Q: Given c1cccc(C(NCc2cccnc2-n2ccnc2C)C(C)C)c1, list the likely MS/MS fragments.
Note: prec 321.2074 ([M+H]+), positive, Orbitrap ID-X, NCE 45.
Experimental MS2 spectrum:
mz[83.0603] = 4 = C4H7N2+ / mz[91.0541] = 100 = C7H7+ / mz[105.0698] = 8 = C8H9+ / mz[119.0603] = 6 / mz[131.0604] = 11 / mz[133.1013] = 5 = C10H13+ / mz[145.0759] = 3 / mz[146.0712] = 4 = C8H8N3+ / mz[158.0713] = 23 = C9H8N3+ / mz[160.0870] = 7 = C9H10N3+ / mz[172.0871] = 15 = C10H10N3+ / mz[173.0820] = 3 = C9H9N4+ / mz[173.0956] = 3 = C10H11N3+ / mz[189.1136] = 11 = C10H13N4+
